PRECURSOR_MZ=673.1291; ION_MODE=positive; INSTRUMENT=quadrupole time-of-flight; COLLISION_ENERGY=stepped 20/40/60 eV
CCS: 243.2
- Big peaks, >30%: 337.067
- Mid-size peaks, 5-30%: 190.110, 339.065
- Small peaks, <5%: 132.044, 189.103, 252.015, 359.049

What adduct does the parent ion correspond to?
[2M+H]+
Which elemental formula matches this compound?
C15H16N2O3S2
Any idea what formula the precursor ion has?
C30H33N4O6S4+
Structure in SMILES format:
c1cc(NS(=O)(=O)c2cccs2)ccc1CC(=O)N1CCC1
